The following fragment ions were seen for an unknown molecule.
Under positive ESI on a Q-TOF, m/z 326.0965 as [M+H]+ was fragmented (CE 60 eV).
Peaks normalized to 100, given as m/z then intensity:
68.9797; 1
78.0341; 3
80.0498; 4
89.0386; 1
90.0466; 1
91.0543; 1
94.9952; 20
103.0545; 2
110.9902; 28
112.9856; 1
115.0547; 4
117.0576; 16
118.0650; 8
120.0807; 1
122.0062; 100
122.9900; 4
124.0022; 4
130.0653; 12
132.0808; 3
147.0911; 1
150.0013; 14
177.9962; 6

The [M+H]+ assignment implies a neutral mass of 326.0965 - 1.0073 = 325.0892 Da.
Q: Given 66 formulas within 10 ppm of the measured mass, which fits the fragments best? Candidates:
C14H16FN3O3S -1.3 ppm, 98%
C8H17FN7O2PS +1.9 ppm, 97%
C17H15N3O2S +2.2 ppm, 97%
C15H20NO3PS -2.9 ppm, 97%
C16H20ClNO2S -3.4 ppm, 97%
Rather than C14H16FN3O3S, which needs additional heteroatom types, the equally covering C17H15N3O2S is selected (+2.2 ppm, RDBE 12).
Explained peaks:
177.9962 C8H4NO2S+, loss of C9H12N2
150.0013 C7H4NOS+, loss of C10H12N2O
130.0653 C9H8N+, loss of C8H8N2O2S
122.0062 C6H4NS+, loss of C11H12N2O2
118.0650 C8H8N+, loss of C9H8N2O2S
117.0576 C8H7N+, loss of C9H9N2O2S
115.0547 C9H7+, loss of C8H9N3O2S
We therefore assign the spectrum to O=C(c1ncoc1-c1cccs1)N1CCCC1c1cccnc1, a compound of formula C17H15N3O2S.
